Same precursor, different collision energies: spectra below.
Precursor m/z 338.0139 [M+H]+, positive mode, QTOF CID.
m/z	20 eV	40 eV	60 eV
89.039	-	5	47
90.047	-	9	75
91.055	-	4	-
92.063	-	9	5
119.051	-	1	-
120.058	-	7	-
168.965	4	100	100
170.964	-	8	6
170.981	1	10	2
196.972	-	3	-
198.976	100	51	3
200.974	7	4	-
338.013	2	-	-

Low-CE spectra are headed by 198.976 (C8H8BrO+); high-CE spectra are headed by 168.965 (C7H6Br+).
Composition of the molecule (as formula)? C13H12BrN3O3. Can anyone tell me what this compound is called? 1-[(5-bromo-2-methoxyphenyl)methyl]-6-oxo-1,6-dihydropyridazine-3-carboxamide. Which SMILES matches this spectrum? COc1ccc(Br)cc1Cn1nc(C(N)=O)ccc1=O.
